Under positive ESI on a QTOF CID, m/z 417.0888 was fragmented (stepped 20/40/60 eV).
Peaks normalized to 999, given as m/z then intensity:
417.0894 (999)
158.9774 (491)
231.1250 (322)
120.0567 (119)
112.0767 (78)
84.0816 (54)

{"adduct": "[M+H]+", "formula": "C20H18Cl2N4O2", "smiles": "O=C(Cc1c(Cl)cccc1Cl)N1CCC(c2nc(-c3ccccn3)no2)CC1"}
